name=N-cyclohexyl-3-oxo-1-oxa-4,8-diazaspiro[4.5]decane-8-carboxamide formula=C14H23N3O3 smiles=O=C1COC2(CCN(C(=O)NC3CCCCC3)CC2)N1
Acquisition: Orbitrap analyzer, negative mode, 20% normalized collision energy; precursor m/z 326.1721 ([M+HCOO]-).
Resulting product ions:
Major, 30-100%: 44.998 155.082 [C7H11N2O2-] 280.166 [C14H22N3O3-]
Minor, 0-5%: 126.056 [C6H8NO2-]
